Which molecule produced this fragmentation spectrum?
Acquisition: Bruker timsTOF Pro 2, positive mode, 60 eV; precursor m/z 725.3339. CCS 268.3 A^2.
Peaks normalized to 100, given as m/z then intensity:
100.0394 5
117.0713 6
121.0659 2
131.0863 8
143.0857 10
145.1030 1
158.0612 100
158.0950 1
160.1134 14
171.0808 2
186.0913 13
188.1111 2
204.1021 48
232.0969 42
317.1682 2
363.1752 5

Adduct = [2M+H]+
Formula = C22H22N2O3
Smiles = Cn1c(C(=O)N2CCC(C(=O)O)(c3ccccc3)CC2)cc2ccccc21
